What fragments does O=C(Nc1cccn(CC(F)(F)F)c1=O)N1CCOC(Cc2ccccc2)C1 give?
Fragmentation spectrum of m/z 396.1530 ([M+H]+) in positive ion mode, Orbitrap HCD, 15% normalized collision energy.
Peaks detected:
178.1226 999
219.0377 454
396.1525 56
204.1020 50
